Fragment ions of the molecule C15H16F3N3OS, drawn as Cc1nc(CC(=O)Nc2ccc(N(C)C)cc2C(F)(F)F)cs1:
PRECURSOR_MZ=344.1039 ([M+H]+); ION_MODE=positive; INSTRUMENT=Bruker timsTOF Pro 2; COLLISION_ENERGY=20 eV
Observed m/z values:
- Dominant [> 30 %]: 112.022	140.017	205.095	304.092	326.094	344.104
- Minor [≤ 5 %]: 185.089	306.090	328.091
Ion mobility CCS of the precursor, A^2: 177.4
